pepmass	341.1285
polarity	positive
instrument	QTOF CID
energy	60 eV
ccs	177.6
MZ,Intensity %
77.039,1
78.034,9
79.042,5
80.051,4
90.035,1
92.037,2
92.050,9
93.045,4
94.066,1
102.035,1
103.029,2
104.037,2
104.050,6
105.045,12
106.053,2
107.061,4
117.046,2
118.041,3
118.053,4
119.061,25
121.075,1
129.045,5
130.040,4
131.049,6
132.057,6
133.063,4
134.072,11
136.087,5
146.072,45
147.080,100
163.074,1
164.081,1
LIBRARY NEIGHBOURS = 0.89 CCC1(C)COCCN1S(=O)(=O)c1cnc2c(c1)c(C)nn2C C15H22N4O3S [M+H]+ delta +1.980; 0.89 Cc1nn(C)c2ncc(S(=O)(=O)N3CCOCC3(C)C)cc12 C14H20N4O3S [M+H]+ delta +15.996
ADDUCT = [M+H]+
FORMULA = C14H20N4O4S
FRAGMENTS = 146.072 C8H8N3+; 134.072 C7H8N3+; 132.057 C7H6N3+; 130.040 C7H4N3+; 129.045 C8H5N2+; 80.051 C5H6N+; 79.042 C5H5N+; 78.034 C5H4N+
GROUPS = ester; methoxy; sulfonamide; pyridine; pyrazole
SMILES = CCCN(CC(=O)OC)S(=O)(=O)c1cnc2c(c1)c(C)nn2C
